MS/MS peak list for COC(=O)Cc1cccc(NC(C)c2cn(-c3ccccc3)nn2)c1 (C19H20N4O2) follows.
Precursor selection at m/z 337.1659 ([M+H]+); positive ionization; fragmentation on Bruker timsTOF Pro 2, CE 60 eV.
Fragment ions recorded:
| m/z | rel. int. | ion |
|---|---|---|
| 77.0389 | 100 | C6H5+ |
| 143.0731 | 69 | C10H9N+ |
| 104.0498 | 38 | C7H6N+ |
| 115.0544 | 36 | C9H7+ |
| 91.0545 | 20 | C7H7+ |
| 128.0523 | 15 |  |
| 127.0543 | 15 |  |
| 117.0576 | 10 | C8H7N+ |
| 156.0809 | 10 |  |
| 129.0584 | 9 | C9H7N+ |
| 142.0651 | 9 | C10H8N+ |
| 117.0698 | 7 | C9H9+ |
